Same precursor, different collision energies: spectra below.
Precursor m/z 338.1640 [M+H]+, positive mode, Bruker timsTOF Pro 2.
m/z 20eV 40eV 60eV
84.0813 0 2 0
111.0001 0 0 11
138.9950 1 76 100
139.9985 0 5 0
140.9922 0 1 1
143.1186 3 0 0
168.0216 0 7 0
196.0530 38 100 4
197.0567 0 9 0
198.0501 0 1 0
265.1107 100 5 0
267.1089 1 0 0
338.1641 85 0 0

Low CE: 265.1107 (C14H18ClN2O+) most intense. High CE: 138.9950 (C7H4ClO+) most intense.
Question: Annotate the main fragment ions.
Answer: 265.1107 C14H18ClN2O+; 196.0530 C10H11ClNO+; 138.9950 C7H4ClO+; 111.0001 C6H4Cl+
Question: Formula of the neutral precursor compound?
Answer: C17H24ClN3O2
Question: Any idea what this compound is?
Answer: 1-{3-[(2-chlorophenyl)formamido]propyl}-N,N-dimethylpyrrolidine-2-carboxamide
Question: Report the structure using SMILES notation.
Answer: CN(C)C(=O)C1CCCN1CCCNC(=O)c1ccccc1Cl
